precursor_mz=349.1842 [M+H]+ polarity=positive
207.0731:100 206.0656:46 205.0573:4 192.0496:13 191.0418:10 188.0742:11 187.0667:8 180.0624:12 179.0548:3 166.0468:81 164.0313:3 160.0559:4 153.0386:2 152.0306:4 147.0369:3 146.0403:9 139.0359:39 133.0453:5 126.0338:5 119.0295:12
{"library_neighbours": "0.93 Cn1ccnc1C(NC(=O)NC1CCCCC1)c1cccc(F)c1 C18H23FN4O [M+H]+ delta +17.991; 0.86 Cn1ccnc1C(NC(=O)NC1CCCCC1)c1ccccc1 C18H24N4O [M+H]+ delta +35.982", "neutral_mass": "348.1762", "candidate_formulas": "C18H22F2N4O (+2.2 ppm), C17H32O3S2 (-6.8 ppm), C17H30Cl2N2O (+9.8 ppm); 44 CHNOPSFCl formulas within 10 ppm", "formula": "C18H22F2N4O", "fragments": "207.0731 C11H9F2N2+, 206.0656 C11H8F2N2+, 192.0496 C10H6F2N2+, 191.0418 C10H5F2N2+, 188.0742 C11H9FN2+", "groups": "urea, benzene ring, imidazole, aryl fluoride", "smiles": "Cn1ccnc1C(NC(=O)NCC1CCCC1)c1ccc(F)c(F)c1", "instrument": "Bruker timsTOF Pro 2", "collision_energy": "60 eV", "ccs": "185.6"}
